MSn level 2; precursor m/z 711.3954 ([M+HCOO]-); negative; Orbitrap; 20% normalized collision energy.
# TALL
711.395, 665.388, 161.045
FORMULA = C36H58O11
NEUTRAL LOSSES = CH2O2 (formic acid from the adduct) to 665.388
CLASS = Steroidal glycosides
SMILES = CC(C)=CCC(O)C(C)(O)C1C(O)CC2(C)C3CC=C4C(CC(O)C(OC5OC(CO)C(O)C(O)C5O)C4(C)C)C3(C)C(=O)CC12C
